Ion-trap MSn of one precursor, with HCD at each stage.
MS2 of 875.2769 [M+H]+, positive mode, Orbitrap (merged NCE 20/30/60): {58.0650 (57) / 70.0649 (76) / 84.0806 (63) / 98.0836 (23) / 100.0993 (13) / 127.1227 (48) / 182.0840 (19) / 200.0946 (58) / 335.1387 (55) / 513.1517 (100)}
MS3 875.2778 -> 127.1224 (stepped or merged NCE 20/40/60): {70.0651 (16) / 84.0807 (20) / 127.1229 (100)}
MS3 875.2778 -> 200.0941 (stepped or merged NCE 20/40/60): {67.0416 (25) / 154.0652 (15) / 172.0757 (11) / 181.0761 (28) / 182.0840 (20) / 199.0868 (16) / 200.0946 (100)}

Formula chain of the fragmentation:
C47H45ClFN6O6S+ -(C40H30ClFN4O6S)-> C7H15N2+
Which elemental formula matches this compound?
C47H44ClFN6O6S
Chemical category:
Phenylpropanoids and polyketides / Phenylpropanoic acids
Annotation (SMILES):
COc1ccccc1-c1nccc(COc2ccccc2CC(Oc2ncnc3sc(-c4ccc(F)cc4)c(-c4ccc(OCCN5CCN(C)CC5)c(Cl)c4C)c23)C(=O)O)n1
